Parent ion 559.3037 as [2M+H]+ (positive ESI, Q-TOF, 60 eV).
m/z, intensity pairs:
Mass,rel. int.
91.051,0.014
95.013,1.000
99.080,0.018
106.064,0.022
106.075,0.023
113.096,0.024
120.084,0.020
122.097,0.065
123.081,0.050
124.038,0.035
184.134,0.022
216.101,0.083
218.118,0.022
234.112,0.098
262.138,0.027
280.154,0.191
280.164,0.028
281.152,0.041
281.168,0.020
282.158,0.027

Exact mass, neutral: 279.1471
Molecular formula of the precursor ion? C30H43N2O8+
Fragment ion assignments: 280.154 C15H22NO4+, 234.112 C13H16NO3+, 216.101 C13H14NO2+, 122.097 C8H12N+, 95.013 C5H3O2+
Calculated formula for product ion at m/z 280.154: C15H22NO4+
Molecular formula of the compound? C15H21NO4
rdbe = 6
Which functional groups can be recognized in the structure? amide; alcohol; piperidine; furan
Canonical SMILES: CCOC1CC(O)C12CCN(C(=O)c1ccoc1)CC2
